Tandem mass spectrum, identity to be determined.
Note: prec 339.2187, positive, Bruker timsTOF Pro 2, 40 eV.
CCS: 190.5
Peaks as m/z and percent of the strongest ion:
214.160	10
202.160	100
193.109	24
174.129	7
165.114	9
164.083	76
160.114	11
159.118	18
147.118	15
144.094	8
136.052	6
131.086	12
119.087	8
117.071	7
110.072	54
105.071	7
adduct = [M+H]+
formula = C20H26N4O
smiles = CC(C)c1cccc2c1CCN(C1CCN(c3cnn(C)c3)C1=O)C2
